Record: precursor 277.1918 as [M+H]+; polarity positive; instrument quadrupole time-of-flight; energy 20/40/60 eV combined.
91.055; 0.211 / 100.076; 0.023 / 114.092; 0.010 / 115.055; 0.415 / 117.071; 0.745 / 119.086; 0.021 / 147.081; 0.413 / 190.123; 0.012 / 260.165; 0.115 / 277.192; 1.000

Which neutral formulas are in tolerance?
C16H24N2O2 (+2.7 ppm), C14H29O3P (-3.3 ppm), C15H29ClO2 (-3.9 ppm), C11H25ClN6 (+5.8 ppm), C13H28N2O2S (-9.5 ppm); 8 CHNOPSFCl formulas within 10 ppm
What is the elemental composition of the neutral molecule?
C16H24N2O2
Are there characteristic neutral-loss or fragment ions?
91.055 = benzyl/tropylium
Report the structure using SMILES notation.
NCC1CN(Cc2cccc3c2CCOC3)CCCO1
